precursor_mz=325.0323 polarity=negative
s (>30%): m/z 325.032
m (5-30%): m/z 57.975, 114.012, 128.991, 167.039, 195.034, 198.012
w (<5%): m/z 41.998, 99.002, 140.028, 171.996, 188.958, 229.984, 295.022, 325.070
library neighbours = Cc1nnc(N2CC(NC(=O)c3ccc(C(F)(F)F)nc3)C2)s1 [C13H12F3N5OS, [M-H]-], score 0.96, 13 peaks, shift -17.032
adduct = [M-H]-
neutral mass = 326.0404
formula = C13H12ClFN4OS
smiles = Cc1nnc(N2CC(NC(=O)c3cc(F)cc(Cl)c3)C2)s1
instrument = Orbitrap ID-X
collision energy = 20% (normalized)
